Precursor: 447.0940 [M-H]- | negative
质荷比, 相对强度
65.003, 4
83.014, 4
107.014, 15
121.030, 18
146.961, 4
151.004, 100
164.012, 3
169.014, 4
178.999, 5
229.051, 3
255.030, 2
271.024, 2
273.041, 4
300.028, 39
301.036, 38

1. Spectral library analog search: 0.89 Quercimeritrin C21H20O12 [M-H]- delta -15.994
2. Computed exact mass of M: 448.1006
3. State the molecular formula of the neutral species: C21H20O11
4. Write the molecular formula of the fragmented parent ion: C21H19O11-
5. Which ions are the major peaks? 301.036 C15H9O7-, 300.028 C15H8O7-, 151.004 C7H3O4-
6. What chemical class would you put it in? Flavonoids
7. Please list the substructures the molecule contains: phenol, alcohol, glycoside, benzene ring
8. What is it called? Vincetoxicoside B
9. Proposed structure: CC1OC(Oc2cc(O)c3c(=O)c(O)c(-c4ccc(O)c(O)c4)oc3c2)C(O)C(O)C1O
10. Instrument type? Orbitrap ID-X
11. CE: NCE 60%
